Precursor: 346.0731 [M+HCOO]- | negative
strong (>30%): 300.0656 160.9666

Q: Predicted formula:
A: C13H17Cl2N3O
Q: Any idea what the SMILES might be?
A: O=C(Nc1cc(Cl)nc(Cl)c1)NC1CCCCCC1
Q: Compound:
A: N-cycloheptyl-N'-(2,6-dichloro-4-pyridinyl)urea
Q: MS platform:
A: Orbitrap ID-X
Q: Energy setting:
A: 20% (normalized)
